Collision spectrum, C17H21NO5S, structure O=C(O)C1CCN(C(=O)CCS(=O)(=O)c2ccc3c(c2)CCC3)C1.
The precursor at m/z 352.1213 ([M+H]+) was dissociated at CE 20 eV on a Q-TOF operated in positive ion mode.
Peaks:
strong (>30%): 352.123 [C17H22NO5S+] 170.082 [C8H12NO3+] 165.038 [C9H9OS+]
medium (5-30%): 237.058 [C12H13O3S+] 152.071 [C8H10NO2+] 116.071 [C5H10NO2+]
weak (<5%): 167.033 98.060 [C5H8NO+]
CCS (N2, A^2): 185.8
